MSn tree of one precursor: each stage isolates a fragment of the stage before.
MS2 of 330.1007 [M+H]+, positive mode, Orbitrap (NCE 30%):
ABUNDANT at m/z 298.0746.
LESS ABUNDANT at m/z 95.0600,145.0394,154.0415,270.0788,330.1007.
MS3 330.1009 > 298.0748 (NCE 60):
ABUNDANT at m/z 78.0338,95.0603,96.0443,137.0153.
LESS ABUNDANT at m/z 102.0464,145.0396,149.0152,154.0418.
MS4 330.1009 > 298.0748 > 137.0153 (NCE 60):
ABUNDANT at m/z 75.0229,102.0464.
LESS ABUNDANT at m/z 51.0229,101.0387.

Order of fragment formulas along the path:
C17H17ClN3O2+ -(CH4O)-> C16H13ClN3O+ -(C8H7N3O)-> C8H6Cl+
- What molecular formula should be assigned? C17H16ClN3O2
- Please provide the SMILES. COC(CNc1cc(=O)n2ccccc2n1)c1ccccc1Cl
